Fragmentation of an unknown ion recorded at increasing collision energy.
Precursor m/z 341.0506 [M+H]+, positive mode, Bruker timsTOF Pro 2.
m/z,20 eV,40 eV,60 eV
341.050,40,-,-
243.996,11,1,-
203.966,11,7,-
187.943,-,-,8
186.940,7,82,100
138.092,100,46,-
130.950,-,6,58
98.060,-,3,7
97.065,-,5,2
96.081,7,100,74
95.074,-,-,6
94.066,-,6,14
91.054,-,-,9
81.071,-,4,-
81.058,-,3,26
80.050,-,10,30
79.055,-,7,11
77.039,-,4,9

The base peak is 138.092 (C8H12NO+) when the collision energy is low and 186.940 (C6H4BrO2+) when it is high.
- Determine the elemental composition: C14H17BrN2O3
- Tentative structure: Cc1cc(C(=O)NC(C)(C)c2c(C)noc2C)oc1Br
